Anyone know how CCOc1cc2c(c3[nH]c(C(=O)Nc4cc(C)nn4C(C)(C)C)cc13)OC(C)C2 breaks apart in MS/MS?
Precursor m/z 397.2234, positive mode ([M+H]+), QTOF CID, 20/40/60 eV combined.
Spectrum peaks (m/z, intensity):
    peak 124.0513 I=0.58 = C5H6N3O+
    peak 175.0634 I=0.18
    peak 187.0636 I=0.22
    peak 189.0796 I=0.14
    peak 216.1024 I=0.57 = C13H14NO2+
    peak 218.1172 I=0.15 = C13H16NO2+
    peak 244.0970 I=0.72 = C14H14NO3+
    peak 341.1611 I=1.00 = C18H21N4O3+
CCS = 210.2
